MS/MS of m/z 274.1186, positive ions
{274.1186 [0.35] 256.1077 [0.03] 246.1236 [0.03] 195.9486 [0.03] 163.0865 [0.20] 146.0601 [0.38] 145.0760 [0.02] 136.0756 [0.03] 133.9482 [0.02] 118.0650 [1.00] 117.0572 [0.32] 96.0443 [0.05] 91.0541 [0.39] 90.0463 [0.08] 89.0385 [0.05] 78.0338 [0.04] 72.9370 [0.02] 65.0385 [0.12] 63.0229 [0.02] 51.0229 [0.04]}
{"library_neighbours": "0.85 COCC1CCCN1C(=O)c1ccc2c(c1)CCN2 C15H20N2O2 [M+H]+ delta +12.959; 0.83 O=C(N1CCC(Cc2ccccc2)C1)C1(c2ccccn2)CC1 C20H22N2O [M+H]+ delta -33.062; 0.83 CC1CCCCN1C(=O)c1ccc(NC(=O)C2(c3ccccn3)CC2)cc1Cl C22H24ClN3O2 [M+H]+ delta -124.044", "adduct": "[M+H]+", "formula": "C14H15N3O3", "fragments": "146.0601 C9H8NO+; 118.0650 C8H8N+; 91.0541 C7H7+", "groups": "amide, imide, pyridine", "smiles": "O=C1CCC(NC(=O)C2CCc3cccnc32)C(=O)N1", "instrument": "Orbitrap ID-X, MSn scans merged into one pseudo-MS2", "collision_energy": "stepped or merged NCE 20/30/40/60"}
